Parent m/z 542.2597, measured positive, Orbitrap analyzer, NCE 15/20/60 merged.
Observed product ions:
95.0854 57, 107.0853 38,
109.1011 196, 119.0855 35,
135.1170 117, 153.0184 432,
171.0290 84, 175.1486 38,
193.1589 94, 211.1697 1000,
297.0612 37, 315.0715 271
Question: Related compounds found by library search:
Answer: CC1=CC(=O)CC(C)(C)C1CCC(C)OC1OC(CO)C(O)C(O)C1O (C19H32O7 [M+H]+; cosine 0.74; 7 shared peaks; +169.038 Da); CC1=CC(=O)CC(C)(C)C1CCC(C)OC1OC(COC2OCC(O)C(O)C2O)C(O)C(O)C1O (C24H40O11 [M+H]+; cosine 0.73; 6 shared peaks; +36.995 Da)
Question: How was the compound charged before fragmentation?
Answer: [M+NH4]+
Question: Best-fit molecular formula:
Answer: C26H36O11
Question: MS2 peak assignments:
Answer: 315.0715 C13H15O9+, 211.1697 C13H23O2+, 153.0184 C7H5O4+, 135.1170 C10H15+, 109.1011 C8H13+
Question: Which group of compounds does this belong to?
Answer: Fatty acyl glycosides
Question: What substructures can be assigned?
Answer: ester, ketone, phenol, alcohol, glycoside, benzene ring
Question: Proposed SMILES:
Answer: CC1=CC(=O)CC(C)(C)C1CCC(C)OC1OC(COC(=O)c2cc(O)c(O)c(O)c2)C(O)C(O)C1O
